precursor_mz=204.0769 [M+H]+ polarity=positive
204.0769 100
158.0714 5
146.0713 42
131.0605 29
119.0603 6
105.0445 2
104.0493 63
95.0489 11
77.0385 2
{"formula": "C10H9N3O2", "fragments": "158.0714 C9H8N3+, 146.0713 C8H8N3+", "diagnostic_ions": "77.0385 = phenyl", "groups": "carboxylic acid; benzene ring", "smiles": "c1(-c2ncn(CC(=O)O)n2)ccccc1", "instrument": "Orbitrap ID-X", "collision_energy": "NCE 20/45/60 merged"}
